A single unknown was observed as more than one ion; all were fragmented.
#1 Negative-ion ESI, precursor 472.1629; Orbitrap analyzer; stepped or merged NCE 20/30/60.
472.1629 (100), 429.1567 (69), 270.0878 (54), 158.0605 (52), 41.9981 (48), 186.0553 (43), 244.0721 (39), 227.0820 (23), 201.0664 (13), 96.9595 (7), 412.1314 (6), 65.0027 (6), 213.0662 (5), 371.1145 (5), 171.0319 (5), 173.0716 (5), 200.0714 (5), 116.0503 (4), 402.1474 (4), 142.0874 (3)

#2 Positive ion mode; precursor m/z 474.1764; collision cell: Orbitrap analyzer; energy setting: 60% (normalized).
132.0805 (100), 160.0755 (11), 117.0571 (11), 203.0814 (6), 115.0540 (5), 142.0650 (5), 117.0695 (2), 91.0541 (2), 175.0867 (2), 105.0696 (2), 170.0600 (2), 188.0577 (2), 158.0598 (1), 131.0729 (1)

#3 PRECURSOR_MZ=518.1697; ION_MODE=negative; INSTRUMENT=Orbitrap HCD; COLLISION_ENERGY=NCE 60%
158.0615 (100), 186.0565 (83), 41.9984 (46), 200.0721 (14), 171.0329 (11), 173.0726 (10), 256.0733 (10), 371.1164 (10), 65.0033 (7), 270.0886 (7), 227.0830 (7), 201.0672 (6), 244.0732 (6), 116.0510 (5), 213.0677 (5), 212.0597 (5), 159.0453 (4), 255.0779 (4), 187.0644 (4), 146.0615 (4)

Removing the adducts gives 473.1702 from 472.1629 as [M-H]-, 473.1691 from 474.1764 as [M+H]+, 473.1715 from 518.1697 as [M+HCOO]-.
Formula: C25H23N5O5
Fragments: from the [M-H]- precursor, 429.1567 C24H21N4O4-; 270.0878 C14H12N3O3-; 186.0553 C11H8NO2-; 158.0605 C10H8NO-; 41.9981 CNO-
Smiles: Cc1cc(-c2cc(C(=O)NCc3cccc(C4(C)NC(=O)NC4=O)c3)c3c(C)noc3n2)c(C)o1
